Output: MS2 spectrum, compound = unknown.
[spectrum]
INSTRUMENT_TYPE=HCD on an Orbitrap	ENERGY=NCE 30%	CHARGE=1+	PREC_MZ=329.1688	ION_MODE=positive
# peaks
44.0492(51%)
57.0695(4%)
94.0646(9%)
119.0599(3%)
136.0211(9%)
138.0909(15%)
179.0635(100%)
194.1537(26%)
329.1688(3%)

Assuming [M+H]+, what neutral mass results? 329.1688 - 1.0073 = 328.1615 Da.
Only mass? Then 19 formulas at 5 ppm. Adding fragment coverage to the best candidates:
C16H25FN2O2S -1.7 ppm, 100%
C19H24N2OS +1.8 ppm, 100%
C11H20N8O4 +2.4 ppm, 84%
Tie-break: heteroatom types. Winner C19H24N2OS (+1.8 ppm, RDBE 9); runner-up C16H25FN2O2S needs more element kinds.
Fragments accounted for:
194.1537 C12H20NO+, loss of C7H5NS
179.0635 C9H11N2S+, loss of C10H14O
138.0909 C8H12NO+, loss of C11H13NS
94.0646 C6H8N+, loss of C13H17NOS
44.0492 C2H6N+, loss of C17H19NOS
Formula C19H24N2OS - structure CC(C)(C)c1ccc(OCCNC(=S)Nc2ccccc2)cc1.
